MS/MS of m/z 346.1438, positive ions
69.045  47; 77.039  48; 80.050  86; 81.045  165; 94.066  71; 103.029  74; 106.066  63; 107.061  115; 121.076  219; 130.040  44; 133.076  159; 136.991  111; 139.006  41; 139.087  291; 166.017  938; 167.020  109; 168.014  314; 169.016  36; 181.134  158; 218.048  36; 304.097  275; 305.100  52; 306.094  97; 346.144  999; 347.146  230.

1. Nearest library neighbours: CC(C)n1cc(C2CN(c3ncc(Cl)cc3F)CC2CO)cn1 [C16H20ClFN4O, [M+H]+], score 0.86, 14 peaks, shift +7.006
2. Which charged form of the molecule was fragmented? [M+H]+
3. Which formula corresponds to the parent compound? C17H20ClN5O
4. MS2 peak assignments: 304.097 C14H15ClN5O+; 166.017 C7H5ClN3+; 139.087 C7H11N2O+; 121.076 C7H9N2+; 81.045 C4H5N2+
5. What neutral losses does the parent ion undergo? C3H6 (propene) to 304.097
6. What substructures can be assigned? alcohol, nitrile, pyridine, pyrrolidine, pyrazole, aryl chloride
7. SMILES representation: CC(C)n1cc(C2CN(c3ncc(C#N)cc3Cl)CC2CO)cn1
8. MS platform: Bruker timsTOF Pro 2
9. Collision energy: 20/40/60 eV combined
10. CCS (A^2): 189.9
